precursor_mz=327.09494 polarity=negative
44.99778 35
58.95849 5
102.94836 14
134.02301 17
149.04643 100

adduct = [M+HCOO]-
candidate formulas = C7H10F4N8 (+1.0 ppm), C11H14N4O5 (+1.1 ppm), C12H18N4S2 (-2.0 ppm); 15 CHNOPSFCl formulas within 5 ppm
formula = C11H14N4O5
precursor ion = C12H15N4O7-
fragments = 149.04643 C6H5N4O-; 134.02301 C5H2N4O-
class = Nucleosides, nucleotides, and analogues / Purine nucleosides
groups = alcohol, imidazole, pyrimidine
name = 1-Methylinosine
smiles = Cn1cnc2c(ncn2C2OC(CO)C(O)C2O)c1=O
instrument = Orbitrap ID-X
collision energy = 60% (normalized)
